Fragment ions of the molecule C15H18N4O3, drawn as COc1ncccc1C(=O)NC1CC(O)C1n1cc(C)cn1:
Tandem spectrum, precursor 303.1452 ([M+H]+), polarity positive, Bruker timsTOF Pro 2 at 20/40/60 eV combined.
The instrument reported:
1) [78.0350,15] [C5H4N+]
2) [80.0507,5] [C5H6N+]
3) [83.0616,3] [C4H7N2+]
4) [106.0295,3] [C6H4NO+]
5) [108.0453,5] [C6H6NO+]
6) [122.0246,2] [C6H4NO2+]
7) [136.0405,100] [C7H6NO2+]
8) [221.0931,2] [C11H13N2O3+]
9) [272.1036,3] [C14H14N3O3+]
10) [285.1351,4] [C15H17N4O2+]
11) [303.1456,42] [C15H19N4O3+]
Collision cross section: 169.2
